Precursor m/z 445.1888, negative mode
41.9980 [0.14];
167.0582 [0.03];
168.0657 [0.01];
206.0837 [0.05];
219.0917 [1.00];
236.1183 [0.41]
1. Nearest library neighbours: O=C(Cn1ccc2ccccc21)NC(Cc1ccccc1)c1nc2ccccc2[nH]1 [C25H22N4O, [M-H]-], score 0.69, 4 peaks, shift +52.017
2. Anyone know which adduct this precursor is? [M-H]-
3. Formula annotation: C25H26N4O4
4. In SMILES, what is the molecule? COc1cc(NC(=O)NCC(c2cccnc2)c2c[nH]c3ccccc23)cc(OC)c1OC
5. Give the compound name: 1-[2-(1H-INDOL-3-YL)-2-(PYRIDIN-3-YL)ETHYL]-3-(3,4,5-TRIMETHOXYPHENYL)UREA
6. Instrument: Orbitrap ID-X
7. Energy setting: NCE 30%
